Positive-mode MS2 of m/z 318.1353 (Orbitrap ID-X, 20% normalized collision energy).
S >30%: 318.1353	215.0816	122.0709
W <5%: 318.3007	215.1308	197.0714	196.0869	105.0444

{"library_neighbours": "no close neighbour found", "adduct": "[M+H]+", "neutral_mass": "317.1277", "formula": "C18H15N5O", "fragments": "197.0714 C12H9N2O+; 122.0709 C6H8N3+", "name": "N'-(3-pyridinylmethylene)-4,5-dihydro-1H-benzo[g]indazole-3-carbohydrazide", "smiles": "O=C(NN=Cc1cccnc1)c1[nH]nc2c1CCc1ccccc1-2"}
